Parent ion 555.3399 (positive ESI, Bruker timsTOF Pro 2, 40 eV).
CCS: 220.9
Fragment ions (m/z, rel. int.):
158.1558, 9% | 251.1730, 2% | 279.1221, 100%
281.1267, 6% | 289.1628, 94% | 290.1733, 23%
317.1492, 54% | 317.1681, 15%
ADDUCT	[2M+Na]+
NEUTRAL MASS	266.1743
FORMULA	C13H22N4O2
PRECURSOR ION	C26H44N8NaO4+
FRAGMENTS	289.1628 C13H22N4NaO2+; 158.1558 C9H20NO+
SMILES	COCCC1CCCCN(C(=O)c2cnnn2C)C1
